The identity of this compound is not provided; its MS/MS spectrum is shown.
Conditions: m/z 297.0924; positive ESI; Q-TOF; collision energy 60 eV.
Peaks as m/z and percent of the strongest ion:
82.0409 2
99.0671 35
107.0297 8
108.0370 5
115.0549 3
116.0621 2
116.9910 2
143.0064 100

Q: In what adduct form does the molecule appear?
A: [M+H]+
Q: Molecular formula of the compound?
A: C13H14ClFN4O
Q: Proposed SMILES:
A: Cc1nc(NC(=O)C(C)(C)c2ccc(Cl)cc2F)n[nH]1
